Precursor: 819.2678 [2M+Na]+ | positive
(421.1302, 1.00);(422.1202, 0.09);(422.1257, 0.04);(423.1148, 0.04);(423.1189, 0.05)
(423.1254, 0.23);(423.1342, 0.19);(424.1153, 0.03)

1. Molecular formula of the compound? C22H23ClN2O3
2. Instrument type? Bruker timsTOF Pro 2
3. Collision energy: 40 eV
4. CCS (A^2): 285.3
